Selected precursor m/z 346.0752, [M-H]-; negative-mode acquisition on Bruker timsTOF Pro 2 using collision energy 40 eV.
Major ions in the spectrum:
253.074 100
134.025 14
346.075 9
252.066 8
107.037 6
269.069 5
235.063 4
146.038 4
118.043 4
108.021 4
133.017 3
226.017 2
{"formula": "C17H17NO5S", "smiles": "c1cc2c(cc1C(=O)Nc1cc(S(=O)(=O)CC)ccc1O)CCO2"}
